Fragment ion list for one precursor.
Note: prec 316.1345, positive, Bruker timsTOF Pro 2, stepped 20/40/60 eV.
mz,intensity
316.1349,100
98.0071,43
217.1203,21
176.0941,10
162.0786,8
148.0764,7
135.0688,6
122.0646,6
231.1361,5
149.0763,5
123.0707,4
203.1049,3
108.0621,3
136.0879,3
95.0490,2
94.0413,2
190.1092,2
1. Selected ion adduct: [M+H]+
2. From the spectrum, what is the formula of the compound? C14H17N7S
3. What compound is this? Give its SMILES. Cc1nc2cncc(N3CCN(Cc4cncs4)CC3)n2n1
